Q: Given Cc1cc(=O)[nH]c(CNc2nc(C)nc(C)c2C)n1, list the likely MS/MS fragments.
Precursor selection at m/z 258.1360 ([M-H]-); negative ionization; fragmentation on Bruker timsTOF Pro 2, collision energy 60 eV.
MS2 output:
65.9972 = 22; 81.0450 = 20 = C4H5N2-; 82.0293 = 17; 109.0400 = 100 = C5H5N2O-; 122.0480 = 70; 136.0519 = 8 = C6H6N3O-; 136.0920 = 10; 146.0706 = 16; 148.0857 = 7; 171.0795 = 9; 199.0982 = 8
